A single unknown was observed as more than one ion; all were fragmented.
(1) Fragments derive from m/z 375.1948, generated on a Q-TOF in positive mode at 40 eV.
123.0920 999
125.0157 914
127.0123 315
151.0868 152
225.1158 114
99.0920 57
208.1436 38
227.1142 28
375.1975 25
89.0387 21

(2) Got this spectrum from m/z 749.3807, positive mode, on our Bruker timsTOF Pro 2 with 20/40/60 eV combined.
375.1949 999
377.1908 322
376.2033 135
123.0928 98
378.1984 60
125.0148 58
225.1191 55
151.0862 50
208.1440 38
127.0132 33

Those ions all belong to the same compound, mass 374.1875 from 375.1948 as [M+H]+, 374.1867 from 749.3807 as [2M+H]+.
Q: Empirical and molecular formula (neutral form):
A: C20H27ClN4O
Q: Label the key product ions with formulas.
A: from the [M+H]+ precursor, 225.1158 C12H18ClN2+, 151.0868 C8H11N2O+, 125.0157 C7H6Cl+, 123.0920 C7H11N2+, 99.0920 C5H11N2+
Q: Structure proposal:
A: Cc1nn(C)c(C)c1CC(=O)N1CCCN(Cc2ccc(Cl)cc2)CC1
